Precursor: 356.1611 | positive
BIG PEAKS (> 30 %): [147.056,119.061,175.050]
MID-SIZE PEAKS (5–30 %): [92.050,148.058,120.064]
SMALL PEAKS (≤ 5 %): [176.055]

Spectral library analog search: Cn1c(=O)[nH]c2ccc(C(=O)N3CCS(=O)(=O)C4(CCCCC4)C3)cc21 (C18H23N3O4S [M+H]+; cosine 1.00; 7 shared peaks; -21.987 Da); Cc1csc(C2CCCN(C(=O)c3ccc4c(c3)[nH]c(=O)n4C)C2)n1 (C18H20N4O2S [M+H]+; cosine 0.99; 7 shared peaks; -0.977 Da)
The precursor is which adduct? [M+H]+
neutral_monoisotopic_mass: 355.1532
Which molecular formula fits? C19H21N3O4
Formula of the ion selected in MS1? C19H22N3O4+
functional_groups: amide, alcohol, benzene ring, imidazole
Structural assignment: Cc1cccc(OCC(O)CNC(=O)c2ccc3c(c2)[nH]c(=O)n3C)c1
MS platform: Bruker timsTOF Pro 2
Energy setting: 60 eV
CCS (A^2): 191.6
